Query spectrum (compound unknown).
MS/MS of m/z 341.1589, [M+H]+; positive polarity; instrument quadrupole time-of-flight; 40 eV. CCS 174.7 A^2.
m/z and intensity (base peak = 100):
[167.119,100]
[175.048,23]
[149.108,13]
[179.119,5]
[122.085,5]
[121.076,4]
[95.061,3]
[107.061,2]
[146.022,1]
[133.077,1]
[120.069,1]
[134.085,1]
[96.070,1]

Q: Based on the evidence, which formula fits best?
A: C16H19F3N4O
Q: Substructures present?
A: aniline nitrogen, pyridine, imidazole, trifluoromethyl
Q: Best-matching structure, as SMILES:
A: Cn1ccnc1C1OCCCC1CNc1ccc(C(F)(F)F)cn1
